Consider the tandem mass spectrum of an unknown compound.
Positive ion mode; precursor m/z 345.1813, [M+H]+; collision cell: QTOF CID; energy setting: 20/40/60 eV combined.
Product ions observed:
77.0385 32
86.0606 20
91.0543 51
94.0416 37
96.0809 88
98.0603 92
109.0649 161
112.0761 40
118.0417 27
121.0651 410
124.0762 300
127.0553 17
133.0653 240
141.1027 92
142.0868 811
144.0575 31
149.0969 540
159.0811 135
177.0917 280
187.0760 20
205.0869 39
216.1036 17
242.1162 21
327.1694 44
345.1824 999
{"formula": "C19H24N2O4", "smiles": "COc1ccc(C2(C(=O)N3CC(N4CCCC4=O)C3)CC(O)C2)cc1"}
